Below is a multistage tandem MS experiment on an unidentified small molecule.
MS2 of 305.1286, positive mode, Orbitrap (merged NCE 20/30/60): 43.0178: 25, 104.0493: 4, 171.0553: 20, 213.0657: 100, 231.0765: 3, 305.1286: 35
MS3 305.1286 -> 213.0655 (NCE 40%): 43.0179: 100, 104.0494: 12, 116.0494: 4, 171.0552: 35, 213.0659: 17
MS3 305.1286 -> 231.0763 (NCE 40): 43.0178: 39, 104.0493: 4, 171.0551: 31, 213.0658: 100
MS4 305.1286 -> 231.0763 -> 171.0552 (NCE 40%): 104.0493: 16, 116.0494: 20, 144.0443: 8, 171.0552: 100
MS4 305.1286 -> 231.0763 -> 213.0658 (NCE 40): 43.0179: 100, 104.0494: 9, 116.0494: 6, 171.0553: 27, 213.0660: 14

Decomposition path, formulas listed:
C19H17N2O2+ -(C7H8)-> C12H9N2O2+
Question: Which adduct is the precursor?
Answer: [M+H]+
Question: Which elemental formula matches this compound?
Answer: C19H16N2O2
Question: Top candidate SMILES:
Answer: c1cc(C(=O)c2cn(-c3ccccc3)nc2C(C)=O)ccc1C
